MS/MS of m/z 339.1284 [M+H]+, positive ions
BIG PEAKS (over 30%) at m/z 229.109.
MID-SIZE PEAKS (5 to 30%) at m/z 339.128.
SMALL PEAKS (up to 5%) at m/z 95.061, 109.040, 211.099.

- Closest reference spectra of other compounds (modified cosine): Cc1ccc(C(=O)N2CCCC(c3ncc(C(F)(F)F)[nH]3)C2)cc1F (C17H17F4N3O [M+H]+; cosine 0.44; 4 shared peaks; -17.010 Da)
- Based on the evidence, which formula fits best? C18H18N4OS
- MS2 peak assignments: 229.109 C12H13N4O+, 211.099 C12H11N4+, 109.040 C5H5N2O+
- Name: 1-methyl-N-(2-{4H,5H,6H,7H-thieno[3,2-c]pyridin-5-yl}phenyl)-1H-pyrazole-5-carboxamide
- SMILES: Cn1nccc1C(=O)Nc1ccccc1N1CCc2sccc2C1
- Which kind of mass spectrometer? Bruker timsTOF Pro 2
- Collision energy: 20 eV
- CCS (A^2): 176.5
